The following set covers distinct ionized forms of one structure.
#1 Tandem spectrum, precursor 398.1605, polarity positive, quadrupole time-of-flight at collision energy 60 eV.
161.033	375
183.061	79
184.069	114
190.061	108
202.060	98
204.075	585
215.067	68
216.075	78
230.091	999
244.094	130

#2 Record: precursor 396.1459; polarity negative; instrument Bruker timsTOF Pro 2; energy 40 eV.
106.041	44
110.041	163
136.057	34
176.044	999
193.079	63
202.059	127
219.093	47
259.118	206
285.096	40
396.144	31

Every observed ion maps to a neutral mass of 397.1532 from 398.1605 as [M+H]+; 397.1532 from 396.1459 as [M-H]-.
FORMULA	C18H19F4N5O
FRAGMENTS	from the [M-H]- precursor, 259.118 C11H14F3N4-; 202.059 C8H7F3N3-; 193.079 C10H10FN2O-; 176.044 C6H5F3N3-; 110.041 C6H5FN-
SMILES	Cc1cc(C(F)(F)F)nc(N2CCN(CC(=O)Nc3ccc(F)cc3)CC2)n1
